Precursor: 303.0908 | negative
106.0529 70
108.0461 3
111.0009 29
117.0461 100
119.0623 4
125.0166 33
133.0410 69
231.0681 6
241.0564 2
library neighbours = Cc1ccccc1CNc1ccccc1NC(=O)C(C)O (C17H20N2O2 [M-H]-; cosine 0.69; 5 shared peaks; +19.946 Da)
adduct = [M-H]-
neutral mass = 304.0979
formula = C16H17ClN2O2
fragments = 133.0410 C7H5N2O-, 125.0166 C7H6Cl-, 117.0461 C7H5N2-, 111.0009 C6H4Cl-, 106.0529 C6H6N2-
groups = amide; alcohol; aniline nitrogen; benzene ring; aryl chloride
smiles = CC(O)C(=O)Nc1ccccc1NCc1ccc(Cl)cc1
instrument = Bruker timsTOF Pro 2
collision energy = 40 eV
ccs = 184.0
